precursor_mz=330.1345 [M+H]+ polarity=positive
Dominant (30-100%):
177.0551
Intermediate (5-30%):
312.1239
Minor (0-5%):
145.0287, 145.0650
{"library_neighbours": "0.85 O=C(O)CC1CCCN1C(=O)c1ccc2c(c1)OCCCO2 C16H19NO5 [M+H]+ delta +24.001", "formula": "C18H19NO5", "diagnostic_ions": "177.0551 = feruloyl acylium", "class": "Hydroxycinnamic acids and derivatives", "groups": "amide; phenol; alcohol; methoxy; benzene ring", "name": "N-trans-Feruloyloctopamine", "smiles": "COc1cc(C=CC(=O)NCC(O)c2ccc(O)cc2)ccc1O", "reported_from": "Solanum melongena, Caroxylon tetrandrum, Solanum tuberosum, among others", "instrument": "Orbitrap ID-X", "collision_energy": "NCE 20%"}
